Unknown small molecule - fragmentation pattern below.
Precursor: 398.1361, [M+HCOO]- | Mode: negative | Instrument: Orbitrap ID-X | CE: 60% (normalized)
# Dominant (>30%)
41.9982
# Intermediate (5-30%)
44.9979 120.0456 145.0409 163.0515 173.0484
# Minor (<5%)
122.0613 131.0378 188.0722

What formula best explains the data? C19H19N3O4
2D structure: COc1cccc(N2CC(NC(=O)c3cccc(C(N)=O)c3)CC2=O)c1
